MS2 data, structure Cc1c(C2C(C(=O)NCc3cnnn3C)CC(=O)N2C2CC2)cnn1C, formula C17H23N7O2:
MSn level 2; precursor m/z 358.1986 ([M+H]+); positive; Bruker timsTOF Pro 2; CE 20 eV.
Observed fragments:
strong (>30%): 246.124 [C13H16N3O2+] 358.197 [C17H24N7O2+] 301.141 [C14H17N6O2+]
medium (5-30%): 273.135 [C14H17N4O2+] 262.130 [C12H16N5O2+] 193.097 [C10H13N2O2+] 245.140 [C13H17N4O+] 164.119 [C9H14N3+]
CCS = 182.8
